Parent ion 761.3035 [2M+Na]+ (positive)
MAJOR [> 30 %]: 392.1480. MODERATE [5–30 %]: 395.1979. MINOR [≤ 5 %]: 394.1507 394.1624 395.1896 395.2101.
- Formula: C21H23NO5
- Parent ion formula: C42H46N2NaO10+
- Note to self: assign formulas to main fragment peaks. 392.1480 C21H23NNaO5+
- MS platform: Bruker timsTOF Pro 2
- Which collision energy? 40 eV
- CCS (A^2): 275.2
